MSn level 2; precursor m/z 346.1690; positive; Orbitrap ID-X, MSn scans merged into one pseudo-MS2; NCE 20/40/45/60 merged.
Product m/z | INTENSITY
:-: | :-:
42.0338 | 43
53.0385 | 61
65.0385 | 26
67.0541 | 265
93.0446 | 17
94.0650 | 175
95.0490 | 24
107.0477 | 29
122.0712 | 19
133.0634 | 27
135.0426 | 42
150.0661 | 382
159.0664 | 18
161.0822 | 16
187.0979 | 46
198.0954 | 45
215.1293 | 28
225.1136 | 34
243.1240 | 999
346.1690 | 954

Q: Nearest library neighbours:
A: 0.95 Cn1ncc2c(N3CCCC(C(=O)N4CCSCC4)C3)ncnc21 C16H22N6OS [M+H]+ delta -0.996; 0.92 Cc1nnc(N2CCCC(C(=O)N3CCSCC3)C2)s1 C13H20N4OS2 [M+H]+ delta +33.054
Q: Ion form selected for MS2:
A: [M+H]+
Q: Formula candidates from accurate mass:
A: C17H23N5OS (-1.8 ppm), C14H29F2NO2S2 (+2.7 ppm), C9H22ClF2N9O (+3.9 ppm), C11H28ClN5O3S (+4.6 ppm); 21 CHNOPSFCl formulas within 5 ppm
Q: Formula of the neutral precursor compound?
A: C17H23N5OS
Q: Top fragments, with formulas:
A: 243.1240 C13H15N4O+, 225.1136 C13H13N4+, 198.0954 C10H16NOS+, 187.0979 C10H11N4+, 94.0650 C6H8N+, 67.0541 C5H7+, 53.0385 C4H5+, 42.0338 C2H4N+
Q: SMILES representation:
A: Cn1c(N2CCCC(C(=O)N3CCSCC3)C2)nc2cccnc21
Q: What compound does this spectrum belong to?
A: 4-(1-{3-methyl-3H-imidazo[4,5-b]pyridin-2-yl}piperidine-3-carbonyl)thiomorpholine
